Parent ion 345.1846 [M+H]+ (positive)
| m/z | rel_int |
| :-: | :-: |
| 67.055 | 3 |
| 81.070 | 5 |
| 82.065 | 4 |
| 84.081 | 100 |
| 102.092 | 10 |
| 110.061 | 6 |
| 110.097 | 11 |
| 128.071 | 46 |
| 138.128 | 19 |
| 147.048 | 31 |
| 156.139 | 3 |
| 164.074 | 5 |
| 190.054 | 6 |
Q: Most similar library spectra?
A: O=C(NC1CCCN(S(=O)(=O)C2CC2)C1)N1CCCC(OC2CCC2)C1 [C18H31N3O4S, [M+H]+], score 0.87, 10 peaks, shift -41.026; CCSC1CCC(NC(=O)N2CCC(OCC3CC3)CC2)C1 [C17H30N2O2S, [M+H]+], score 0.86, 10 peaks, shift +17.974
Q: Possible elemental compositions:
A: C14H22F2N6O2 (+0.3 ppm), C16H28N2O4S (+1.0 ppm), C14H30FO6P (+2.7 ppm), C11H23F3N6O3 (-3.0 ppm), C11H29ClN6O2S (+3.5 ppm); 49 CHNOPSFCl formulas within 10 ppm
Q: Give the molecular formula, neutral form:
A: C16H28N2O4S
Q: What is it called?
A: 4-(cyclopropylmethoxy)-N-[(1,1-dioxo-1lambda6-thian-3-yl)methyl]piperidine-1-carboxamide
Q: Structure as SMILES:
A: C1CC(CNC(=O)N2CCC(OCC3CC3)CC2)CS(=O)(=O)C1
Q: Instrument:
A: Bruker timsTOF Pro 2
Q: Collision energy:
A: 40 eV
Q: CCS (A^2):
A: 187.4
